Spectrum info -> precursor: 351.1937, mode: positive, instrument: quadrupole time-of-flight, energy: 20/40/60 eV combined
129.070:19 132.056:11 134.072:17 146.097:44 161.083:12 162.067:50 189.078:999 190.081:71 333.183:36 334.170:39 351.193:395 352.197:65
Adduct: [M+H]+
Formula: C19H22N6O
Fragments: 334.170 C19H20N5O+, 333.183 C19H21N6+, 189.078 C9H9N4O+, 162.067 C8H8N3O+, 146.097 C10H12N+
Smiles: c1(-n2cccn2)c(C(=O)NCC2NCCc3ccccc32)c(C)nn1C
